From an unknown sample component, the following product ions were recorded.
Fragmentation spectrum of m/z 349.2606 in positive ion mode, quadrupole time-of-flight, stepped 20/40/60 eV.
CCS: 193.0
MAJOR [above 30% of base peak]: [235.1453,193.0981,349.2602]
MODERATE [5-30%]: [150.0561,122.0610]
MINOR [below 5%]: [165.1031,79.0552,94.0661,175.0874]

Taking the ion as [M+H]+, the neutral mass is 349.2606 - 1.0073 = 348.2533 Da.
Of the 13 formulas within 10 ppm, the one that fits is C19H32N4O2 (+2.3 ppm, RDBE 6).
Fragments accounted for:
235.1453 C13H19N2O2+, loss of C6H14N2
193.0981 C10H13N2O2+, loss of C9H20N2
150.0561 C8H8NO2+, loss of C11H25N3
122.0610 C7H8NO+, loss of C12H25N3O
Pieces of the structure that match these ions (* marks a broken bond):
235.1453 *CCN(CCC)C(=O)c1cc(CC)[nH]c(=O)c1
150.0561 *C(=O)c1cc(CC)[nH]c(=O)c1
122.0610 *c1cc(CC)[nH]c(=O)c1
Solution: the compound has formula C19H32N4O2 and SMILES CCCN(CCN1CCN(CC)CC1)C(=O)c1cc(CC)[nH]c(=O)c1.
